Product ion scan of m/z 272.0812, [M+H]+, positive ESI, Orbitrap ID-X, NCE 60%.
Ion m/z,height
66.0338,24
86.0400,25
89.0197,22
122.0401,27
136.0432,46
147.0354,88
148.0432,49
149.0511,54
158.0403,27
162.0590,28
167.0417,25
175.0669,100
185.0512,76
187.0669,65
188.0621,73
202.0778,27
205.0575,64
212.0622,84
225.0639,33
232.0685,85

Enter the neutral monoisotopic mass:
271.0733
Neutral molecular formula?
C12H9F4N3
What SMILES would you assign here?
Fc1ccc2ncnc(NC3CC3C(F)(F)F)c2c1
